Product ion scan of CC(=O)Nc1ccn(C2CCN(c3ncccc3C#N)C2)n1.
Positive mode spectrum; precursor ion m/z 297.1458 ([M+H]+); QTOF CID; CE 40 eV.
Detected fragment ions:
#m/z | height
172.088 | 100
155.061 | 48
103.030 | 30
145.077 | 21
157.064 | 18
130.041 | 16
108.056 | 10
132.056 | 10
144.056 | 10
170.072 | 9
84.056 | 6
105.045 | 5
255.136 | 5
